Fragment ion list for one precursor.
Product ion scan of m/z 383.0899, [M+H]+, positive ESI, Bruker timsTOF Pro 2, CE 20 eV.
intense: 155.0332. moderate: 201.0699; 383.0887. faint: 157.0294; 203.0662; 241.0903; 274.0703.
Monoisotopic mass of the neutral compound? 382.0821
Annotated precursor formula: C17H20FN2O3S2+
MS2 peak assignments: 155.0332 C8H8FS+
Which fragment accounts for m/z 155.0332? C8H8FS+
Seeing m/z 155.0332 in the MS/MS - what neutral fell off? C9H12N2O3S
Predicted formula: C17H19FN2O3S2
RDB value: 9
What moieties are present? amide; sulfonamide; thioether; benzene ring; aryl fluoride
Deduced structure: Fc1ccccc1SC(C)C(=O)Nc1cccc(S(=O)(=O)N(C)C)c1
